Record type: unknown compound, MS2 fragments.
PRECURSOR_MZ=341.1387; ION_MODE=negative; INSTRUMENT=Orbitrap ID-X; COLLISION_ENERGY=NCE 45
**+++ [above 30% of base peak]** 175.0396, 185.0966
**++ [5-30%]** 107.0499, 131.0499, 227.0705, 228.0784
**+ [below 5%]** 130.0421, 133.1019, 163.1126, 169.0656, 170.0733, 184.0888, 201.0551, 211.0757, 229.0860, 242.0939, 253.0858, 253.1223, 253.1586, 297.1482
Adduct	[M-H]-
Precursor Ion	C20H21O5-
Formula	C20H22O5
Rdbe	10
Class	Phenylpropanoids and polyketides > Coumarins and derivatives > Hydroxycoumarins
Smiles	C=CC(C)(CC1CC(C)C(=O)O1)c1c(O)c2c(C)cccc2oc1=O
